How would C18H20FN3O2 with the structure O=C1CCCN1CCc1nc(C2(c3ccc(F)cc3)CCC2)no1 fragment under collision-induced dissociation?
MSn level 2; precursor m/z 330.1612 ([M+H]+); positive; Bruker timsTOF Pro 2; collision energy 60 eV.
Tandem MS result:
+++, >30%: 101.0392, 109.0453, 121.0452. ++, 5-30%: 75.0239, 83.0301, 86.0607, 95.0299, 98.0608, 127.0549, 129.0451, 133.0452, 134.0529, 147.0607, 149.0766, 163.0671. +, <5%: 128.0623, 129.0705, 146.0406, 146.0533, 174.0719.
CCS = 175.3
